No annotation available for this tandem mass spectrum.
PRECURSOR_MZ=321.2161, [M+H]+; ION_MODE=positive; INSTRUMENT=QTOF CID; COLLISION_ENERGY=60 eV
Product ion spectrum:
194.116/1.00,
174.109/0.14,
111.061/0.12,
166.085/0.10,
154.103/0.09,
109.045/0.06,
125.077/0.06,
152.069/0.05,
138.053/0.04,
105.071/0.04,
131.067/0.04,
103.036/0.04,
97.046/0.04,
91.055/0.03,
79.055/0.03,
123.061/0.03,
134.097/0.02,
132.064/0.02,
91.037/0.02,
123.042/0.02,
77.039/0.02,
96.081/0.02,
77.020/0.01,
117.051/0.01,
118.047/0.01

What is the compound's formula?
C16H27F3N2O
In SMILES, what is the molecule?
CC1(C)CN(CC(=O)NC2CCCCC2)CCC1C(F)(F)F
Compound:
N-cyclohexyl-2-[3,3-dimethyl-4-(trifluoromethyl)piperidin-1-yl]acetamide
